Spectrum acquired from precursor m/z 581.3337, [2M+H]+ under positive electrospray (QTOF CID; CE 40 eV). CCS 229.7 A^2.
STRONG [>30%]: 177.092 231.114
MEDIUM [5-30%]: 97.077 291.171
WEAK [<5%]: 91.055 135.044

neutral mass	290.1630
formula	C16H22N2O3
fragments	291.171 C16H23N2O3+, 231.114 C13H15N2O2+, 177.092 C11H13O2+
smiles	CC(C)OCc1ccc(C(=O)N2CCNC(=O)CC2)cc1
